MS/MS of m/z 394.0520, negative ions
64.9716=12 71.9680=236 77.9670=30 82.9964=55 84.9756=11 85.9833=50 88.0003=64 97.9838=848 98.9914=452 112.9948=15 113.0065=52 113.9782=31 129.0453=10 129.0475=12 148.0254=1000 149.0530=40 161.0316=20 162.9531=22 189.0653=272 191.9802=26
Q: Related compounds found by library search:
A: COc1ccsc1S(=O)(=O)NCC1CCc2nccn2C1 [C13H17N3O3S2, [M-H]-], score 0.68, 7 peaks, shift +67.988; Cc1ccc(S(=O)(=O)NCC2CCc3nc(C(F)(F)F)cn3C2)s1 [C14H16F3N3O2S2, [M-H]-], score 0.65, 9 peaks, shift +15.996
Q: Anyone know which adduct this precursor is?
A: [M-H]-
Q: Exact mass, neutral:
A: 395.0585
Q: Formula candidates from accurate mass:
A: C14H16F3N3O3S2 (+1.9 ppm), C14H11ClF5N5O (+5.2 ppm), C17H13N7OS2 (-7.7 ppm); 190 CHNOPSFCl formulas within 10 ppm
Q: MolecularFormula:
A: C14H16F3N3O3S2
Q: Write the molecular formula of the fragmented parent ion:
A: C14H15F3N3O3S2-
Q: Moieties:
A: methoxy; sulfonamide; thiophene; imidazole; trifluoromethyl
Q: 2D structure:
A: COc1ccsc1S(=O)(=O)NCC1CCc2nc(C(F)(F)F)cn2C1
Q: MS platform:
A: Bruker timsTOF Pro 2
Q: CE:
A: 60 eV
Q: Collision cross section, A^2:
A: 185.1
